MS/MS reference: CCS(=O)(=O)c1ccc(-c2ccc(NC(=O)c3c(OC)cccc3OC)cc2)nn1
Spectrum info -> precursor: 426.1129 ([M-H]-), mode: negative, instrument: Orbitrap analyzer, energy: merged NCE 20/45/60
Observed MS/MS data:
41.9981	3	CNO-
63.9619	13	O2S-
93.0009	12	C2H5O2S-
93.0339	5	C6H5O-
121.0288	4
137.0600	6
184.0395	31
196.0756	5
224.0820	17
232.0063	7
260.0378	14
281.0916	2
288.0442	17	C13H10N3O3S-
306.0540	2
426.1132	100	C21H20N3O5S-
